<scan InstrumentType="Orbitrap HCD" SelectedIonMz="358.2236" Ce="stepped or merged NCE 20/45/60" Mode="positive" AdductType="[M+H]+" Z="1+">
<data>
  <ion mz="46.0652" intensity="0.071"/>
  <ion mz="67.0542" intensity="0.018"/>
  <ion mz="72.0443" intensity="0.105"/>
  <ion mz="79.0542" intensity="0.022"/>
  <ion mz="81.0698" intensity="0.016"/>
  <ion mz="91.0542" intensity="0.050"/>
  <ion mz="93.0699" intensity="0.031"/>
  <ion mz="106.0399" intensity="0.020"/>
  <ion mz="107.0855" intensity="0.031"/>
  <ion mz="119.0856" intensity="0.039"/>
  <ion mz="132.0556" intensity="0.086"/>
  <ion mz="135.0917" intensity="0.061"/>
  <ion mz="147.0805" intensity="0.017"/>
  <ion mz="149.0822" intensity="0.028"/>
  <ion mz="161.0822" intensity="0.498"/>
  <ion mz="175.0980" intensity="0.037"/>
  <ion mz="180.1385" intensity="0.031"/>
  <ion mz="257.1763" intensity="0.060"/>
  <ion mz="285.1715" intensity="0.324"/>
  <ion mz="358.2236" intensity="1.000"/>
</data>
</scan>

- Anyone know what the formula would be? C19H27N5O2
- Assigned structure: CCc1nc(C#N)cc(N2CCC(C3CCC(C(=O)N(C)C)O3)CC2)n1
